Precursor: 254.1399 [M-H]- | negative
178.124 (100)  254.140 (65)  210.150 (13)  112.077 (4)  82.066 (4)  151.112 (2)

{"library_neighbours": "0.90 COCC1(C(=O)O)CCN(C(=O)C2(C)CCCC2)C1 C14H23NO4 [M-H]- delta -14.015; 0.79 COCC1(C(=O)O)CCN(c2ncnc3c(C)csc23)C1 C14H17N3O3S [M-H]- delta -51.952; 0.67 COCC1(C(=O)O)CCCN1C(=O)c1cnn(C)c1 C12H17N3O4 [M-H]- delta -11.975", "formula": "C13H21NO4", "fragments": "210.150 C12H20NO2-; 178.124 C11H16NO-; 112.077 C6H10NO-; 82.066 C5H8N-", "smiles": "COCC1(C(=O)O)CCN(C(=O)C2CCCC2)C1", "instrument": "Bruker timsTOF Pro 2", "collision_energy": "20/40/60 eV combined", "ccs": "165.6"}
